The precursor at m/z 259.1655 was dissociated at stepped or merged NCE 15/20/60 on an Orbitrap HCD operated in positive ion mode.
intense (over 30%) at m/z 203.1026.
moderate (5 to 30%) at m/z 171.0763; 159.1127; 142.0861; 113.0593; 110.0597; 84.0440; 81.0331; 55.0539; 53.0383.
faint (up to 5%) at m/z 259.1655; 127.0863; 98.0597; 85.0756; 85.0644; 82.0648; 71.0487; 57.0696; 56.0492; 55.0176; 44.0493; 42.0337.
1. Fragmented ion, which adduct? [M+H]+
2. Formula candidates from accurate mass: C12H22N2O4 (+1.0 ppm), C13H18N6 (-4.1 ppm)
3. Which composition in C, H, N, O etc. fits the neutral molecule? C12H22N2O4
4. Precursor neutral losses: C4H8 (butene) to 203.1026, C5H8O2 (a Boc group, as isobutene + CO2) to 159.1127
5. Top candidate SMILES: COC(=O)C1CNCCC1NC(=O)OC(C)(C)C
